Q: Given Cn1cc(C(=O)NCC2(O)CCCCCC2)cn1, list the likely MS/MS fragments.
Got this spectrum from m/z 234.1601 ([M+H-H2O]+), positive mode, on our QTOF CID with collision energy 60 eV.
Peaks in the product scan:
109.0400 [100.0] = C5H5N2O+
82.0294 [8.9] = C4H4NO+
79.0550 [6.2] = C6H7+
81.0453 [4.3] = C4H5N2+
67.0549 [3.5] = C5H7+
81.0702 [2.6] = C6H9+
